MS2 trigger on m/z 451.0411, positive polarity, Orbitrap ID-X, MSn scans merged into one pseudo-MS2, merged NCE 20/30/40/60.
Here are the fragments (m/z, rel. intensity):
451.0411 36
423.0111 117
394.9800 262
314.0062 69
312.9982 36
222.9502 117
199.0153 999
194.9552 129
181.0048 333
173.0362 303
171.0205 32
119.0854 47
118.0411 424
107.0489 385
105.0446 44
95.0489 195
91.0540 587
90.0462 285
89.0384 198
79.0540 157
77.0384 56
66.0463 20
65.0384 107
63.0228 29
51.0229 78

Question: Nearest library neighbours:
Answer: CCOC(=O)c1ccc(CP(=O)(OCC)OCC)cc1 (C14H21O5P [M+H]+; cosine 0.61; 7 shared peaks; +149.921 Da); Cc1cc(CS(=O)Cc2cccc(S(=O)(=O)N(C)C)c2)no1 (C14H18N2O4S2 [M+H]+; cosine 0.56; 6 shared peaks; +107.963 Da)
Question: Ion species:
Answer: [M+H]+
Question: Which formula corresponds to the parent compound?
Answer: C19H20BrN2O4P
Question: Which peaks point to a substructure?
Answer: 91.0540 = benzyl/tropylium; 77.0384 = phenyl
Question: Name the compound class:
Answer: Benzenoids > Benzene and substituted derivatives > Anilides
Question: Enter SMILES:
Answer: CCOP(=O)(Cc1ccc(C(=O)Nc2ccc(Br)cc2C#N)cc1)OCC
Question: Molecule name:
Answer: Ibrolipim
